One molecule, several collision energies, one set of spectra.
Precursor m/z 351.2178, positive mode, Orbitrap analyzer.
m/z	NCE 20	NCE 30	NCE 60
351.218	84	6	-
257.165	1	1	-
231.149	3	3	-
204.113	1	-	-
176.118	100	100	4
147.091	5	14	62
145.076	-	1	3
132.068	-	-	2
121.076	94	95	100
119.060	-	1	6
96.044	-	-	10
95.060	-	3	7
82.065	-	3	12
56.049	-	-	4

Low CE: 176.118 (C10H14N3+) most intense. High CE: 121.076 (C7H9N2+) most intense.
1. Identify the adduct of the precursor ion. [M+H]+
2. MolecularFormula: C21H26N4O
3. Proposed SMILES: O=C(CN1CCN(c2ccccn2)CC1)N1CC(Cc2ccccc2)C1
